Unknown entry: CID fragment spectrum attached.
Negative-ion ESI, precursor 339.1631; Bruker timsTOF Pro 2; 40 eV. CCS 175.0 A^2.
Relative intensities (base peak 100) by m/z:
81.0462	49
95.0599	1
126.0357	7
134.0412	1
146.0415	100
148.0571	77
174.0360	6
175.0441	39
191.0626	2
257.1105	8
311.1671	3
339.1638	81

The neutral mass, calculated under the [M-H]- assumption, is 339.1631 + 1.0073 = 340.1704 Da.
The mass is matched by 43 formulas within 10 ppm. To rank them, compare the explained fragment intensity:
C19H21FN4O +1.3 ppm, 100%
C17H26FN2O2P -3.6 ppm, 98%
C12H29N4O3PS +1.7 ppm, 97%
C16H22F2N4O2 -2.1 ppm, 96%
C11H28N6O2S2 -3.4 ppm, 96%
Fragment-based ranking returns C19H21FN4O; error = +1.3 ppm, RDBE = 11.
Major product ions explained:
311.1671 C18H20FN4-, loss of carbon monoxide (CO)
257.1105 C15H14FN2O-, loss of C4H6N2
174.0360 C10H5FNO-, loss of C9H15N3
148.0571 C9H7FN-, loss of C10H13N3O
146.0415 C9H5FN-, loss of C10H15N3O
81.0462 C4H5N2-, loss of C15H15FN2O
Best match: 2-(6-fluoro-1H-indol-3-yl)-1-{2-[(4-methyl-1H-pyrazol-1-yl)methyl]pyrrolidin-1-yl}ethan-1-one (C19H21FN4O), SMILES Cc1cnn(CC2CCCN2C(=O)Cc2c[nH]c3cc(F)ccc23)c1
